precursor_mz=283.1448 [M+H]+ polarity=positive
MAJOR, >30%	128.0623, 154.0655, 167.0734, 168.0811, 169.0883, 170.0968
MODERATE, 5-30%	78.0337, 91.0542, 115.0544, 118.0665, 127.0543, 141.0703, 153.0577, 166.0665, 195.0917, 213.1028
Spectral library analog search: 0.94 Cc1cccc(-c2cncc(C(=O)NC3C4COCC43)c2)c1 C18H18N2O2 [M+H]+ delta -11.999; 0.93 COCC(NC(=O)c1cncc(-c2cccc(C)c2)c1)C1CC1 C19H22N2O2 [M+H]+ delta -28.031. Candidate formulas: C12H21F3N2S (-0.8 ppm), C17H18N2O2 (+2.5 ppm), C7H16F2N8O2 (+3.9 ppm), C16H23ClO2 (-4.0 ppm), C14H22N2O2S (-9.5 ppm); 22 CHNOPSFCl formulas within 10 ppm. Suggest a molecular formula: C17H18N2O2. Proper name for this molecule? 5-(3-methylphenyl)-N-(oxolan-3-yl)pyridine-3-carboxamide. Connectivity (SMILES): Cc1cccc(-c2cncc(C(=O)NC3CCOC3)c2)c1. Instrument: Bruker timsTOF Pro 2. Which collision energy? 60 eV. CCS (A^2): 176.9.
